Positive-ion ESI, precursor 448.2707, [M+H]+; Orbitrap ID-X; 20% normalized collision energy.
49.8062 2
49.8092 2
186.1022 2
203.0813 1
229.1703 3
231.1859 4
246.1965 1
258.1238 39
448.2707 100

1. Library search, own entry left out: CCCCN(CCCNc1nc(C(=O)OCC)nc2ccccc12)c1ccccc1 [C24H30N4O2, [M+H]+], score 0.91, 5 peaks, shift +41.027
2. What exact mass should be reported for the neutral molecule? 447.2634
3. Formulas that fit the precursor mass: C26H33N5O2 (0.0 ppm), C15H38FN7O5S (-1.1 ppm), C23H37ClF3N3 (+1.4 ppm), C14H36F2N9O3P (-2.8 ppm), C25H38ClN3O2 (-4.1 ppm); 38 CHNOPSFCl formulas within 5 ppm
4. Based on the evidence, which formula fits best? C26H33N5O2
5. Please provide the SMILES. CCOC(=O)c1nc(NCCCN2CCN(c3cc(C)ccc3C)CC2)c2ccccc2n1
